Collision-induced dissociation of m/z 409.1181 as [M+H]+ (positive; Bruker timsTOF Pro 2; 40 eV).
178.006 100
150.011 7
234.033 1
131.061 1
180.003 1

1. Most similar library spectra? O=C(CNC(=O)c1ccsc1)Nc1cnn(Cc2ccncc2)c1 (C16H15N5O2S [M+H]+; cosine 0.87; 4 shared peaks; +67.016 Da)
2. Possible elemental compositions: C20H17ClN6O2 (+1.6 ppm), C15H14F6N6O (-6.1 ppm), C20H16N4O6 (+9.4 ppm); 208 CHNOPSFCl formulas within 10 ppm
3. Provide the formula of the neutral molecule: C20H17ClN6O2
4. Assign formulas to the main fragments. 178.006 C9H5ClNO+, 150.011 C8H5ClN+
5. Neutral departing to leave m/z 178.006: C11H13N5O
6. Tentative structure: CCc1onc(-c2ccccc2Cl)c1C(=O)NCc1nnnn1-c1ccccc1
